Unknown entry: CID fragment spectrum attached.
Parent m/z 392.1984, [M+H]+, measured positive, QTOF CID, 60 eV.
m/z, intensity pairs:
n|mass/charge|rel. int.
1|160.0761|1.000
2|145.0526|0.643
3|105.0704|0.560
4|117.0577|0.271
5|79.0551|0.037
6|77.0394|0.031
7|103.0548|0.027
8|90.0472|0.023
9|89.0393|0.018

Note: [M+H]+ assumed; M = 392.1984 - 1.0073 = 391.1911 Da.
Considering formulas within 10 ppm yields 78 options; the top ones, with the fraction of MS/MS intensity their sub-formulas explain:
C21H30NO4P -0.3 ppm, 100%
C22H30ClNO3 -0.8 ppm, 100%
C23H25N3O3 +3.9 ppm, 100%
Result: C23H25N3O3 (+3.9 ppm, RDBE 13). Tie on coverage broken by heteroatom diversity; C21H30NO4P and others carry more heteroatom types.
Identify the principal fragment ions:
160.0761 C10H10NO+, loss of C13H16N2O2
145.0526 C9H7NO+, loss of C14H19N2O2
117.0577 C8H7N+, loss of C15H19N2O3
105.0704 C8H9+, loss of C15H17N3O3
79.0551 C6H7+, loss of C17H19N3O3
77.0394 C6H5+, loss of C17H21N3O3; phenyl
Substructure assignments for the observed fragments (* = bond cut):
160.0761 *Cc1c[nH]c2ccc(OC)cc12
145.0526 *c1c[nH]c2ccc(OC)cc12
105.0704 *Cc1ccc(C)cc1
79.0551 *c1ccc(*)cc1
The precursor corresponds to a C23H25N3O3 species with structure C(c1ccc(C)cc1)N1CCC(NC(=O)Cc2c[nH]c3ccc(OC)cc23)C1=O.
